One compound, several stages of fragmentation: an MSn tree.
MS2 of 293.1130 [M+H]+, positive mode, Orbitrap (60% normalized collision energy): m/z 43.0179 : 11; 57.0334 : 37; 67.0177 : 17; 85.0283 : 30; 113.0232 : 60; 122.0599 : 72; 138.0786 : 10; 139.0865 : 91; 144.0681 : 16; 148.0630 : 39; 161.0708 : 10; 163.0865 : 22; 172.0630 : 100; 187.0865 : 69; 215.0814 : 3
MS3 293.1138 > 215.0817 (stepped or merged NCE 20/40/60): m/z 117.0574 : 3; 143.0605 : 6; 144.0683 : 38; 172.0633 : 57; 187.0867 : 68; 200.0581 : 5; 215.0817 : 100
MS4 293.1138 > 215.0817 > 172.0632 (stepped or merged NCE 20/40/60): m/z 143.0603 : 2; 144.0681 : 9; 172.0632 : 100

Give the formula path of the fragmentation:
C14H17N2O5+ -(C2H6O3)-> C12H11N2O2+ -(C2H3O)-> C10H8N2O+
1. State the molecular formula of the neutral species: C14H16N2O5
2. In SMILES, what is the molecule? COc1ccc(NC(C)=O)c(NC(=O)C2CC2C(=O)O)c1
